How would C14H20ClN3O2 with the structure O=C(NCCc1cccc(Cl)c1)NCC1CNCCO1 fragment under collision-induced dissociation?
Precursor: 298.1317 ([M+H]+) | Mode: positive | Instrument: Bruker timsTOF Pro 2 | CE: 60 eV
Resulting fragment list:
Mass,Abund (%),ion
103.0543,100,C8H7+
98.0604,51,C5H8NO+
74.0601,30,C3H8NO+
77.0387,30,C6H5+
100.0760,26,C5H10NO+
139.0316,26,C8H8Cl+
88.0757,16,C4H10NO+
70.0651,13,C4H8N+
82.0654,7,C5H8N+
143.0825,7,C6H11N2O2+
117.1023,4,C5H13N2O+
82.0286,4,C4H4NO+
102.0473,3,C8H6+
80.0497,3,C5H6N+
Ion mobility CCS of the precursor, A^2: 159.7
